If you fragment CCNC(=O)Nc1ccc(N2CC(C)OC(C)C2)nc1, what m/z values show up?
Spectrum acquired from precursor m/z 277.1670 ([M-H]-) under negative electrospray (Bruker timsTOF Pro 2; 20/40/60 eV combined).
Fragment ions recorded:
strong (>30%): 206.130 [C11H16N3O-]
medium (5-30%): 146.072 [C8H8N3-]
weak (<5%): 133.064 147.080
CCS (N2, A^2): 177.8
